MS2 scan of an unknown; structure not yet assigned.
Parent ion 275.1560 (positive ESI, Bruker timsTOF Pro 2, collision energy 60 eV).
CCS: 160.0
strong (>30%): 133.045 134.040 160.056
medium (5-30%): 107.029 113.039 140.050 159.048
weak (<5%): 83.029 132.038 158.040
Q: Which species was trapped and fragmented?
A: [M+H]+
Q: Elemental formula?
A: C16H19FN2O
Q: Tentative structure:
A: OCC1CCN(Cc2ccc(F)c3cccnc23)CC1
